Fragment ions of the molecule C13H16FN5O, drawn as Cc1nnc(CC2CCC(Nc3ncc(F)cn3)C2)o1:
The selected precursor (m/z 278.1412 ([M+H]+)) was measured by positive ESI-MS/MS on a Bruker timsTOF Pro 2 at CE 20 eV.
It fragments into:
peak 99.056 8
peak 114.047 8
peak 165.103 100
peak 222.105 15
peak 236.132 8
peak 260.131 3
peak 278.142 77
